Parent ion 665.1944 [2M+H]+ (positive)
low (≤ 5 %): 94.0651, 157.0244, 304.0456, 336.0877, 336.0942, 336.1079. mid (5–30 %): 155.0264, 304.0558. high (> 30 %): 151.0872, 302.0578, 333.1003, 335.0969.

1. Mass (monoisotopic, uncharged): 332.0928
2. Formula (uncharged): C17H17ClN2O3
3. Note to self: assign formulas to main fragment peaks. 333.1003 C17H18ClN2O3+, 302.0578 C16H13ClNO3+, 155.0264 C8H8ClO+, 151.0872 C8H11N2O+, 94.0651 C6H8N+
4. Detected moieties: amide, methoxy, benzene ring, aryl chloride
5. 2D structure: CNC(=O)c1cccc(NC(=O)Cc2cc(Cl)ccc2OC)c1
6. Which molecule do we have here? 3-[2-(5-chloro-2-methoxyphenyl)acetamido]-N-methylbenzamide
7. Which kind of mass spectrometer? Bruker timsTOF Pro 2
8. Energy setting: 40 eV
9. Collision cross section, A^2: 240.1
